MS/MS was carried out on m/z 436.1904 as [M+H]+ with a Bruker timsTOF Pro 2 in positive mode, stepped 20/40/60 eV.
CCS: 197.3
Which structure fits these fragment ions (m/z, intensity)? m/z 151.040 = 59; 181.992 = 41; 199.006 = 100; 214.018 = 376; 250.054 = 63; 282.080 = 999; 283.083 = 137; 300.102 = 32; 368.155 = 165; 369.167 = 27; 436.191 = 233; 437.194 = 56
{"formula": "C21H29N3O5S", "rdbe": "9", "groups": "amide; methoxy; sulfonamide; benzene ring; piperazine", "smiles": "COc1ccc(C(=O)N2CCN(C(=O)C3CC3)CC2)cc1S(=O)(=O)NC1CCCC1"}
